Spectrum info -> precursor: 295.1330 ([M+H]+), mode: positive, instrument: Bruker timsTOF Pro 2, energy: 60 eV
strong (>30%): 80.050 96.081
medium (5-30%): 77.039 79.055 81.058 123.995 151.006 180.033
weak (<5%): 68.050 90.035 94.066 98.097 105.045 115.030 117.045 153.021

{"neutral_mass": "294.1247", "candidate_formulas": "C19H18O3 (+0.4 ppm), C12H24ClN2O2P (-2.3 ppm), C14H19ClN4O (+3.3 ppm), C16H19FO4 (-3.4 ppm); 32 CHNOPSFCl formulas within 10 ppm", "formula": "C14H19ClN4O", "precursor_ion": "C14H20ClN4O+", "rdbe": "7", "smiles": "COCC1(CNc2nc(C)c(C#N)cc2Cl)CCCN1"}
